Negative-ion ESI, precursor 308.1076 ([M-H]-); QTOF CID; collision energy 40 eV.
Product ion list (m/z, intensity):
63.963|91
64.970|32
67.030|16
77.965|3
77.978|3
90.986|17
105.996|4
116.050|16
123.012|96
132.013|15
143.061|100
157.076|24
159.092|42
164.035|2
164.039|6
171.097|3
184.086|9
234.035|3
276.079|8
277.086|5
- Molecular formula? C14H19N3O3S
- What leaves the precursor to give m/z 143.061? C5H11NO3S
- Please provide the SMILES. COCCS(=O)(=O)NC(C)c1cccc(-n2cccn2)c1
